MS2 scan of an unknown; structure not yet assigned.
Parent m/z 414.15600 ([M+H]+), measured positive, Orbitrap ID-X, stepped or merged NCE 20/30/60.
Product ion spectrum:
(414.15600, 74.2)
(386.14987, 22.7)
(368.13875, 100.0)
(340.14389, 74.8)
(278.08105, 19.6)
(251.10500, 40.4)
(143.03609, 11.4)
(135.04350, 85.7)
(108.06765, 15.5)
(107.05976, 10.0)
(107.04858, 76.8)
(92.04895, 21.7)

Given [M+H]+, one obtains M = 414.15600 - 1.0073 = 413.1487 Da.
69 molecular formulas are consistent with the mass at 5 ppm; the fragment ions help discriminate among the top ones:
C23H19N5O3 -0.2 ppm, 100%
C15H20F5N5O3 +0.2 ppm, 100%
C15H23N7O5S +1.4 ppm, 100%
Fragment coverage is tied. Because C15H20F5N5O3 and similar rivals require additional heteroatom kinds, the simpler C23H19N5O3 is chosen (-0.2 ppm; RDBE 17).
Sub-formulas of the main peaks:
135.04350 C8H7O2+, loss of C15H13N5O
108.06765 C6H8N2+, loss of C17H12N3O3
107.05976 C6H7N2+, loss of C17H13N3O3
107.04858 C7H7O+, loss of C16H13N5O2
92.04895 C6H6N+, loss of C17H14N4O3
Substructure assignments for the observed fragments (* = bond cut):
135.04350 *Cc1ccc(C(=O)O)cc1
108.06765 *NCc1cccnc1
107.05976 *NCc1cccnc1
92.04895 *Cc1cccnc1
What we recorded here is 4-((4-(4-((Pyridin-3-ylmethyl)carbamoyl)phenyl)-1H-1,2,3-triazol-1-yl)methyl)benzoic acid, with formula C23H19N5O3 and SMILES c1cc(C(=O)O)ccc1Cn1cc(-c2ccc(C(=O)NCc3cccnc3)cc2)nn1.
